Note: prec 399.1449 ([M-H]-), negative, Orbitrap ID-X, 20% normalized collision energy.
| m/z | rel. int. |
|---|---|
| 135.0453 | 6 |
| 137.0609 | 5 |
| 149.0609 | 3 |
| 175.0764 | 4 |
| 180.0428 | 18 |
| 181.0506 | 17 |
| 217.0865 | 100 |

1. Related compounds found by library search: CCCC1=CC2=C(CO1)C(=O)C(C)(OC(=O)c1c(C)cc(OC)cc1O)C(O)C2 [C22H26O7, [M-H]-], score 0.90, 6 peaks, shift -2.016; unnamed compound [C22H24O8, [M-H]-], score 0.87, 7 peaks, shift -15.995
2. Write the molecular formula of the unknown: C22H24O7
3. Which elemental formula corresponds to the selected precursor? C22H23O7-
4. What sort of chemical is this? Azaphilones
5. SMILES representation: CC=CC1=CC2=C(CO1)C(=O)C(C)(OC(=O)c1c(C)cc(O)cc1OC)C(O)C2
6. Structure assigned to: Kasanosin C
